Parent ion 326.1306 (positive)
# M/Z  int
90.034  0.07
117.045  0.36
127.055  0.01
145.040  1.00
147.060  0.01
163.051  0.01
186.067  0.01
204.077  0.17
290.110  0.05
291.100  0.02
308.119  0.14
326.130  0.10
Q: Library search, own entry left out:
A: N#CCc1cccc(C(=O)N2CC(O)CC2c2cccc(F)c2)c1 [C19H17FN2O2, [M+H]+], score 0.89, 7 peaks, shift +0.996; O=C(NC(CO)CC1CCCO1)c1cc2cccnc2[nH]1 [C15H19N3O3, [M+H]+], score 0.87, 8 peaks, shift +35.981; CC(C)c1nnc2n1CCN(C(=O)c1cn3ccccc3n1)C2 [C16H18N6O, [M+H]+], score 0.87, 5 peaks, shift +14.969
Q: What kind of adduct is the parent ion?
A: [M+H]+
Q: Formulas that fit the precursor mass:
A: C15H17F2N3O3 (-1.5 ppm), C18H16FN3O2 (+2.1 ppm), C8H17F2N9OS (-3.6 ppm), C15H17F6N (-9.8 ppm); 46 CHNOPSFCl formulas within 10 ppm
Q: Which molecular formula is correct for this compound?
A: C18H16FN3O2
Q: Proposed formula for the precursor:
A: C18H17FN3O2+
Q: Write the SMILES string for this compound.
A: O=C(c1cccc2[nH]cnc12)N1CC(O)CC1c1cccc(F)c1
Q: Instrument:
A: Bruker timsTOF Pro 2
Q: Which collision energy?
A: stepped 20/40/60 eV
Q: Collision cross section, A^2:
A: 174.1
